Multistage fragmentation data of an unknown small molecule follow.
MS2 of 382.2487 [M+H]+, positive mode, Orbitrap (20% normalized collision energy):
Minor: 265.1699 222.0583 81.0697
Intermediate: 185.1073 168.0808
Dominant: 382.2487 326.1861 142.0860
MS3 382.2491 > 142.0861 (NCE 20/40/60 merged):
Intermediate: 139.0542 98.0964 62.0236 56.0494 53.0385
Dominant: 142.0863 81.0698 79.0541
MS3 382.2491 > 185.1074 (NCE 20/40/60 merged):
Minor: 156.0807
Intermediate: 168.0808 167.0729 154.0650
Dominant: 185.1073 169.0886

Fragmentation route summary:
C23H32N3O2+ -(C16H20N2)-> C7H12NO2+
C23H32N3O2+ -(C11H19NO2)-> C12H13N2+
- Formula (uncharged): C23H31N3O2
- What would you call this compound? tert-Butyl ((1r,4r)-4-((3-(pyridin-4-yl)benzyl)amino)cyclohexyl)carbamate
- In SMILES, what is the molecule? N(Cc1cccc(-c2ccncc2)c1)C1CCC(NC(=O)OC(C)(C)C)CC1
